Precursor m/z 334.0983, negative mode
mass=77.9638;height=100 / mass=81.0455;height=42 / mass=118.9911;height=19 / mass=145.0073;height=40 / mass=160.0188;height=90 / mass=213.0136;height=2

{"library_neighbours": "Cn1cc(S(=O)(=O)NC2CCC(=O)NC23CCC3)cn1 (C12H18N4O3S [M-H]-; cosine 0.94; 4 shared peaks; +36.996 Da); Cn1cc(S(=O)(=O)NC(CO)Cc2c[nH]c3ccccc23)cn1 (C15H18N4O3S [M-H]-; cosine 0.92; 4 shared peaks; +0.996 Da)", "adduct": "[M-H]-", "candidate_formulas": "C14H17N5O3S (+1.1 ppm), C11H18FN5O4S (-2.3 ppm), C10H17N5O8 (-6.4 ppm); 70 CHNOPSFCl formulas within 10 ppm", "formula": "C14H17N5O3S", "groups": "lactam; sulfonamide; pyridine; pyrazole", "smiles": "CN1C(=O)CC(NS(=O)(=O)c2cnn(C)c2)C1c1cccnc1", "instrument": "Bruker timsTOF Pro 2", "collision_energy": "40 eV", "ccs": "191.1"}
